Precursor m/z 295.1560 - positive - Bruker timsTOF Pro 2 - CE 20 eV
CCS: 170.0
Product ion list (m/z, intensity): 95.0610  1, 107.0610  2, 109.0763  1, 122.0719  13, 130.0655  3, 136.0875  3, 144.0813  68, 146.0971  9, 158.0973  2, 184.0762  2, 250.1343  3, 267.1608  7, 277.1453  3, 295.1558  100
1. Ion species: [M+H]+
2. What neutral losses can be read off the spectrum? CO (carbon monoxide) to 267.1608
3. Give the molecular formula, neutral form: C17H18N4O
4. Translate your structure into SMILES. Cc1cc2ccccc2n1CC(=O)N1CCc2[nH]ncc2C1
